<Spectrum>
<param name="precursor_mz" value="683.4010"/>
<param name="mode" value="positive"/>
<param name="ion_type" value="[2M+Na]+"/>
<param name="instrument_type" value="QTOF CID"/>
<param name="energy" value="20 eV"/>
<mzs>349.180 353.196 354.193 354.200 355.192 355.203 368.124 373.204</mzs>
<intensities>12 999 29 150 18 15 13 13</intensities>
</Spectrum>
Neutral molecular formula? C18H26N4O2. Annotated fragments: 353.196 C18H26N4NaO2+.
